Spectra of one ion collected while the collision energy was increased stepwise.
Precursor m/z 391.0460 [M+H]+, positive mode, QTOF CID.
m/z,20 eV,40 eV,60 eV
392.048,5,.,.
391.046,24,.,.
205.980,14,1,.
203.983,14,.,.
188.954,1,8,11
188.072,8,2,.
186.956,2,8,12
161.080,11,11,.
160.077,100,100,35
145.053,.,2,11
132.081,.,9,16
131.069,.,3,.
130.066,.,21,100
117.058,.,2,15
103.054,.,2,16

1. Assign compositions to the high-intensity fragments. 203.983 C7H8BrFN+; 186.956 C7H5BrF+; 145.053 C9H7NO+; 132.081 C9H10N+; 117.058 C8H7N+
2. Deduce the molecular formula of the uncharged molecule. C18H16BrFN2O2
3. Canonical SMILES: COc1cccc2[nH]cc(CC(=O)NCc3cc(Br)ccc3F)c12
